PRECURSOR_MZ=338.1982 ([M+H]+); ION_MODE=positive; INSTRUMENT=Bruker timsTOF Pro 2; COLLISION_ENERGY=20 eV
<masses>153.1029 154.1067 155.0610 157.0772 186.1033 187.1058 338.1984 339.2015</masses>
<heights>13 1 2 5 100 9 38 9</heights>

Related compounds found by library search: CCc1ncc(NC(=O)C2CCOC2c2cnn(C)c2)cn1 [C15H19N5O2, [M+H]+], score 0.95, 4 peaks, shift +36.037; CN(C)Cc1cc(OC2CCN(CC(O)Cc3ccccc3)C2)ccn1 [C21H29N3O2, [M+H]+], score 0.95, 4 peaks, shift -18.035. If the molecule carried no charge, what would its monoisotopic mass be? 337.1903. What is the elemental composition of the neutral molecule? C19H23N5O. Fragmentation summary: 186.1033 C11H12N3+; 157.0772 C10H9N2+; 153.1029 C8H13N2O+. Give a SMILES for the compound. Cn1nccc1C1OCCC1CNCc1ccccc1-n1ccnc1.
